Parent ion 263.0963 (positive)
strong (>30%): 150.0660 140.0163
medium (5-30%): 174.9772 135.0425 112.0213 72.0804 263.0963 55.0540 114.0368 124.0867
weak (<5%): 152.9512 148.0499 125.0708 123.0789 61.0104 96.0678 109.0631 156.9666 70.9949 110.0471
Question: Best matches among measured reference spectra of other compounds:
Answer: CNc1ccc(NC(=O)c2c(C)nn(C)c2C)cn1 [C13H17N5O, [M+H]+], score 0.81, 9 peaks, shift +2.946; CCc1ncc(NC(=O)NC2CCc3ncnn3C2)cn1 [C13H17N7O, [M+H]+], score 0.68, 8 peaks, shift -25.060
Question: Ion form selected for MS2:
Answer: [M+H]+
Question: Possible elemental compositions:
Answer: C12H20ClO2P (+0.3 ppm), C12H14N4OS (+0.7 ppm), C9H15FN4O2S (-3.6 ppm); 11 CHNOPSFCl formulas within 5 ppm
Question: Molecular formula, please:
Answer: C12H14N4OS
Question: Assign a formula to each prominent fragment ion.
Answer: 150.0660 C7H8N3O+; 148.0499 C7H6N3O+; 140.0163 C6H6NOS+; 135.0425 C6H5N3O+; 124.0867 C6H10N3+; 123.0789 C6H9N3+; 114.0368 C5H8NS+; 112.0213 C5H6NS+
Question: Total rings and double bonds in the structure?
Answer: 8
Question: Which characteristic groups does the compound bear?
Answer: amide; pyridine; thiazole
Question: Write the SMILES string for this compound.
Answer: CNc1ccc(NC(=O)c2sc(C)nc2C)cn1
Question: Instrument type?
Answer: Orbitrap ID-X
Question: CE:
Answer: NCE 45%
